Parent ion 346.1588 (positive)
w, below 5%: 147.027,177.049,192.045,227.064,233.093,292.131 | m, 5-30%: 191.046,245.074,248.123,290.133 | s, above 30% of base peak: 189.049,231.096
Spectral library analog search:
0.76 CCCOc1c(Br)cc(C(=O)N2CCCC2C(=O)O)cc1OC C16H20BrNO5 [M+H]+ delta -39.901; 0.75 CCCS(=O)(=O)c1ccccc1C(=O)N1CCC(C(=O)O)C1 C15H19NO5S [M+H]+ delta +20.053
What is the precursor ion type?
[M+H]+
State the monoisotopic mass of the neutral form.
345.1511
Deduce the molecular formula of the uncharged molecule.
C18H23N3O2S
Product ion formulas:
290.133 C15H20N3OS+, 231.096 C13H15N2S+, 189.049 C10H9N2S+
Name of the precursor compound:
N-{4-[4-(3-acetamidobutyl)phenyl]-1,3-thiazol-2-yl}propanamide
Canonical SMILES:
c1cc(-c2csc(NC(=O)CC)n2)ccc1CCC(C)NC(C)=O
Instrument:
Bruker timsTOF Pro 2
CE:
40 eV
CCS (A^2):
179.9
